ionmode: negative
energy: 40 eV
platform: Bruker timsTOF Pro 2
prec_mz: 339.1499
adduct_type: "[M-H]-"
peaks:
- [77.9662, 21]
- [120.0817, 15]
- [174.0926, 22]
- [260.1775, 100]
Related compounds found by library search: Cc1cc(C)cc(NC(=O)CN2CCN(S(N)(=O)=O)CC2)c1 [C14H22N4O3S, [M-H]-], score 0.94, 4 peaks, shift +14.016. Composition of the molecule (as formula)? C15H24N4O3S. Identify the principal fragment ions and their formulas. 260.1775 C15H22N3O-, 174.0926 C11H12NO-, 77.9662 NO2S-. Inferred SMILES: N(C(=O)C(C)N1CCN(S(N)(=O)=O)CC1)c1ccc(C)c(C)c1.
